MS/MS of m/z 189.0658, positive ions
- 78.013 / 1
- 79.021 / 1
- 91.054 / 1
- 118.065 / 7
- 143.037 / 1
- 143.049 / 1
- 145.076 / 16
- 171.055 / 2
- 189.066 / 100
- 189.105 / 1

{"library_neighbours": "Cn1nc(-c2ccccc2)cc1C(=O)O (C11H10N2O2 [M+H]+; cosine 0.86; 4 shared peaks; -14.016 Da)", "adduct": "[M+H]+", "candidate_formulas": "C10H8N2O2 (-0.3 ppm), C7H12ClF3 (+3.0 ppm), C5H9ClN6 (+4.3 ppm)", "formula": "C10H8N2O2", "name": "4-(1H-Pyrazol-1-yl)benzoic acid", "smiles": "O=C(O)c1ccc(-n2cccn2)cc1", "instrument": "Orbitrap ID-X", "collision_energy": "NCE 20"}
